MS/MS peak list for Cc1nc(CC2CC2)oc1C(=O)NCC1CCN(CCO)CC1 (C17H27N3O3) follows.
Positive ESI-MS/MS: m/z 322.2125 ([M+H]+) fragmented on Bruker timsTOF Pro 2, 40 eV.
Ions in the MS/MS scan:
#  质荷比  相对强度  归属
1  88.0762  2  C4H10NO+
2  98.0970  7  C6H12N+
3  108.0814  6  C7H10N+
4  124.1126  3  C8H14N+
5  136.0764  39  C8H10NO+
6  140.1079  6  C8H14NO+
7  142.1234  100  C8H16NO+
8  164.0714  36  C9H10NO2+
9  185.1293  3  C9H17N2O2+
10  261.1605  4  C15H21N2O2+
11  320.1989  2
12  322.2135  9  C17H28N3O3+
